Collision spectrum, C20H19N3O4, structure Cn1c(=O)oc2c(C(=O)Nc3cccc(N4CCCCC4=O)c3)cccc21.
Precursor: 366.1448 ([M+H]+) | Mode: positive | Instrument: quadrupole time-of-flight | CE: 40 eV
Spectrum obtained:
m/e  Rel. Int.  assignment
118.066  35  C8H8N+
120.045  76  C7H6NO+
130.066  118  C9H8N+
132.045  78  C8H6NO+
145.077  34  C9H9N2+
146.060  27  C9H8NO+
146.097  42  C10H12N+
148.040  37  C8H6NO2+
174.092  162  C11H12NO+
176.035  1000  C9H6NO3+
296.103  25  C16H14N3O3+
304.109  45  C18H14N3O2+
310.120  170  C17H16N3O3+
322.119  131  C18H16N3O3+
348.135  516  C20H18N3O3+
366.146  85  C20H20N3O4+
Collision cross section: 190.7
